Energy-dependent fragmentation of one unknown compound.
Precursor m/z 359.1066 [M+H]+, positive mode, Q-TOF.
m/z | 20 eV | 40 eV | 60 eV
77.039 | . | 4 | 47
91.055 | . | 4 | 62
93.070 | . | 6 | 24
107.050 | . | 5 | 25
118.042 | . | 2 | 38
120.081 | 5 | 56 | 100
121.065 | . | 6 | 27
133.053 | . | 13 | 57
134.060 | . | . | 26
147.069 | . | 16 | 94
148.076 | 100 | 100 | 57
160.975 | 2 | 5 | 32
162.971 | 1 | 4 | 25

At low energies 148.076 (C9H10NO+) dominates the spectrum; 120.081 (C8H10N+) does so at high energies.
formula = C18H18N2O4S
smiles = c1cc(C)cc2c1N(S(=O)(=O)c1ccc3c(c1)C(=O)NCC3)CCO2
